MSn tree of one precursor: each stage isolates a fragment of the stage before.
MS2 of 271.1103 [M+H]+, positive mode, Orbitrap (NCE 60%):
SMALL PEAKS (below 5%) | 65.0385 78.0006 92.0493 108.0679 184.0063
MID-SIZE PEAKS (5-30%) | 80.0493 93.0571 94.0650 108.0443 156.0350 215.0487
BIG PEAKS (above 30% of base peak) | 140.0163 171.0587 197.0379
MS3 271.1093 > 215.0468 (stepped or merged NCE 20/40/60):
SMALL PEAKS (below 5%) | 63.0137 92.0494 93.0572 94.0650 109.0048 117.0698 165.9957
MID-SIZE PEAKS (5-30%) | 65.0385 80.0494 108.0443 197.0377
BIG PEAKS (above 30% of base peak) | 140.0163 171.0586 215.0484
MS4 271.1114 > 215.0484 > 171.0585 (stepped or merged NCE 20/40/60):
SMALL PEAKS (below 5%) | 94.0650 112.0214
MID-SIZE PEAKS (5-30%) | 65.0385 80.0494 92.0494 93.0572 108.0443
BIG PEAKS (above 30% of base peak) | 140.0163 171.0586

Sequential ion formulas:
C12H19N2O3S+ -(C4H8)-> C8H11N2O3S+ -(CO2)-> C7H11N2OS+
Formula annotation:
C12H18N2O3S
Predicted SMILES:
CC(C)(C)OC(=O)Nc1ccc(S(C)(=N)=O)cc1
